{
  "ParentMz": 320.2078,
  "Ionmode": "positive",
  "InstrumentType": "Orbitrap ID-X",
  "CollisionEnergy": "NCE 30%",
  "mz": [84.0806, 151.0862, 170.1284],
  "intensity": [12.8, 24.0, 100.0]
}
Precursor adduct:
[M+H]+
Formula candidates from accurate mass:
C16H25N5O2 (-0.9 ppm), C11H26ClN9 (+1.7 ppm), C11H25F4N5O (+3.1 ppm), C15H29NO6 (+3.2 ppm), C13H26FN5O3 (-4.5 ppm); 6 CHNOPSFCl formulas within 5 ppm
Give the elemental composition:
C16H25N5O2
Ion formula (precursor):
C16H26N5O2+
Note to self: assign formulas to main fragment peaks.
170.1284 C8H16N3O+; 151.0862 C8H11N2O+; 84.0806 C5H10N+
How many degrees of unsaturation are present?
7
2D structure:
CC(C)n1ccc(CC(=O)N2CCCC(N3CCNC3=O)C2)n1
